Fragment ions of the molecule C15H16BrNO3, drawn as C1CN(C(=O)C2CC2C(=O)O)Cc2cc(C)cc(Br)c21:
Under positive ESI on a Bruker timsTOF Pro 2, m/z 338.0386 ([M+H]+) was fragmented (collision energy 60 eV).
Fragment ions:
peak_mz;Relative intensity [%];ion
115.0547;100;C9H7+
128.0625;25;C10H8+
129.0705;98;C10H9+
130.0655;24;
130.0779;80;C10H10+
144.0812;43;C10H10N+
158.0608;27;
173.0843;34;C11H11NO+
Ion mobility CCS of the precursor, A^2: 172.0
